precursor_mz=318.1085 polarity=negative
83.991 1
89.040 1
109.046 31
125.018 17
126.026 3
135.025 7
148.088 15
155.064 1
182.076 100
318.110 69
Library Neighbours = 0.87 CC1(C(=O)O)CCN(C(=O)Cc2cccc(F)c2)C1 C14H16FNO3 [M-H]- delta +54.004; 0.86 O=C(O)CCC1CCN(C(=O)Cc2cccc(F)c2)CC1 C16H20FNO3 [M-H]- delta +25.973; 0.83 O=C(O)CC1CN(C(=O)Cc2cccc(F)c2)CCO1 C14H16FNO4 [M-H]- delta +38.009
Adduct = [M-H]-
Candidate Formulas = C16H18FN3OS (+1.0 ppm), C8H23ClN5O4P (-5.8 ppm), C9H15F2N9S (+5.8 ppm); 49 CHNOPSFCl formulas within 10 ppm
Formula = C16H18FN3OS
Fragments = 182.076 C8H12N3S-, 135.025 C8H4FO-, 125.018 C5H5N2S-, 109.046 C7H6F-
Smiles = CCN1CCc2nc(NC(=O)Cc3cccc(F)c3)sc2C1
Instrument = Bruker timsTOF Pro 2
Collision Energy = 20/40/60 eV combined
Ccs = 182.3
